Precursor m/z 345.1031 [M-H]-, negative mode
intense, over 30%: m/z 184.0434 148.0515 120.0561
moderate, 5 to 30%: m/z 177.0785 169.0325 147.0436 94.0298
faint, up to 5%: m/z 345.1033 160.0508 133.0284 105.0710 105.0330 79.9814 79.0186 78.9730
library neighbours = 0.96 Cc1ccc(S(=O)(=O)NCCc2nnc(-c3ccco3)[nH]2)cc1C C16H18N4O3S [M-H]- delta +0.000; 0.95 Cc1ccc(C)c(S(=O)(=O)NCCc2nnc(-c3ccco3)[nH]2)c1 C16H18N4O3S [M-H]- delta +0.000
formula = C16H18N4O3S
precursor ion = C16H17N4O3S-
smiles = Cc1ccc(S(=O)(=O)NCCc2nnc(-c3ccco3)[nH]2)c(C)c1
instrument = Bruker timsTOF Pro 2
collision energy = 40 eV
ccs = 178.3
